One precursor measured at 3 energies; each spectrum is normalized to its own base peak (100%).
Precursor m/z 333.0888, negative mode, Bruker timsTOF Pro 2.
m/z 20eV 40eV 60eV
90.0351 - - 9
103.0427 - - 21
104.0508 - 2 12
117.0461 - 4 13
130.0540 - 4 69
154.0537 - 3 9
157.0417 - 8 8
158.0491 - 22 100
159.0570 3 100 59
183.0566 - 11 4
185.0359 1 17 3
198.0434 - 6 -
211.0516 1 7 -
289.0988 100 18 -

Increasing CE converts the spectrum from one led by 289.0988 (C18H13N2O2-) to one led by 158.0491 (C9H6N2O-).
Adduct	[M-H]-
Fragments	289.0988 C18H13N2O2-, 185.0359 C10H5N2O2-, 183.0566 C11H7N2O-, 159.0570 C9H7N2O-, 158.0491 C9H6N2O-, 130.0540 C8H6N2-, 104.0508 C7H6N-, 103.0427 C7H5N-
Formula	C19H14N2O4
Smiles	c1(-c2cnco2)cccc(NC(=O)C2Cc3ccccc3C(=O)O2)c1
